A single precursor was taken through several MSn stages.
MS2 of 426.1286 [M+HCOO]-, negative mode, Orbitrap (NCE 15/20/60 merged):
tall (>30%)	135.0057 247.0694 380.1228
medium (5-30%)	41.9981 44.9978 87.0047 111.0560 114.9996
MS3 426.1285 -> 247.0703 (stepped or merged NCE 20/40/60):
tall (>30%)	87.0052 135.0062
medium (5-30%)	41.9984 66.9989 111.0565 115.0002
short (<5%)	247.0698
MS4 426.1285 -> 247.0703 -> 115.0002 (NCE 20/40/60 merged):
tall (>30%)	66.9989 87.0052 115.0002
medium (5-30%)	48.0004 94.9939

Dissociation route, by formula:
C19H19F3N3O5- -(C9H9NO3)-> C10H10F3N2O2- -(C5H9FN2O)-> C5HF2O-
formula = C18H18F3N3O3
smiles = Cc1ccc(NC(=O)N2CCN(C(=O)c3ccoc3C(F)(F)F)CC2)cc1
